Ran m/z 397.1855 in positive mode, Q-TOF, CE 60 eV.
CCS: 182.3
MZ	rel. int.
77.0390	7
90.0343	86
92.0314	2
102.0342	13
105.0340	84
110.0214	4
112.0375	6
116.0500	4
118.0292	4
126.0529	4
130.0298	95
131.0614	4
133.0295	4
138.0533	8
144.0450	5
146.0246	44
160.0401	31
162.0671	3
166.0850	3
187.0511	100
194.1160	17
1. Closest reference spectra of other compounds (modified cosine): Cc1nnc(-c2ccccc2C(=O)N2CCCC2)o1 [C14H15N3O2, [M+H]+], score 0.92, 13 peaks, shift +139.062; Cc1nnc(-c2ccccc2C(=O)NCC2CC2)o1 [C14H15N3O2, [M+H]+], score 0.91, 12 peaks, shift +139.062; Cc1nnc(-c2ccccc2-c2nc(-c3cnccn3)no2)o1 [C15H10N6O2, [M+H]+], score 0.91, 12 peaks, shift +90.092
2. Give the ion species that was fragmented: [M+H]+
3. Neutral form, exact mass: 396.1773
4. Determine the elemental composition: C19H23F3N4O2
5. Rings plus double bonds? 9
6. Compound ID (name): 2-(5-methyl-1,3,4-oxadiazol-2-yl)-N-{2-[1-(2,2,2-trifluoroethyl)piperidin-4-yl]ethyl}benzamide
7. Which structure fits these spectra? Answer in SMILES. Cc1nnc(-c2ccccc2C(=O)NCCC2CCN(CC(F)(F)F)CC2)o1
